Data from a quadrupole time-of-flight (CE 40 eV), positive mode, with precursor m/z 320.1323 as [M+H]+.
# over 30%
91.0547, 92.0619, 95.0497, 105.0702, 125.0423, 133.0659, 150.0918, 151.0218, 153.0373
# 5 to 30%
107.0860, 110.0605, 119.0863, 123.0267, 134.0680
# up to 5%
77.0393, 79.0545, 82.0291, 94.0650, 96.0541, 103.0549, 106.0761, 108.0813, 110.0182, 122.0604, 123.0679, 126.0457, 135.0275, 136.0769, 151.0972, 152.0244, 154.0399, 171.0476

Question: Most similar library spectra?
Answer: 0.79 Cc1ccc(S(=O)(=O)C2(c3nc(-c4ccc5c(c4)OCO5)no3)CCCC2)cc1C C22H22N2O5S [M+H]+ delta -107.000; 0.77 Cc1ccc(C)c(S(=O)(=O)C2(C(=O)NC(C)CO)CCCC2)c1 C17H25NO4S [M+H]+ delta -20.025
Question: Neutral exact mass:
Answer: 319.1242
Question: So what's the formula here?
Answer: C17H21NO3S
Question: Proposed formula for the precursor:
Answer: C17H22NO3S+
Question: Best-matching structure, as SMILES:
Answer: C#CCNC(=O)C1(S(=O)(=O)c2cc(C)ccc2C)CCCC1
Question: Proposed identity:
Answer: 1-(2,5-dimethylbenzenesulfonyl)-N-(prop-2-yn-1-yl)cyclopentane-1-carboxamide
